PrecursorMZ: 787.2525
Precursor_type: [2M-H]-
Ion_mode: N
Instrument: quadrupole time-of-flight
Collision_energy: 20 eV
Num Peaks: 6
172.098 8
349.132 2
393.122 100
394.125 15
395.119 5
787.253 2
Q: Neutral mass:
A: 394.1295
Q: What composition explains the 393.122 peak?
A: C19H22ClN2O5-
Q: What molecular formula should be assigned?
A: C19H23ClN2O5
Q: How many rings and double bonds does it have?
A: 9
Q: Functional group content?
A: carboxylic acid; amide; lactam; benzene ring; aryl chloride
Q: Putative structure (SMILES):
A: O=C(O)CCN(C(=O)C1CCN(c2ccc(Cl)cc2)C1=O)C1CCOCC1
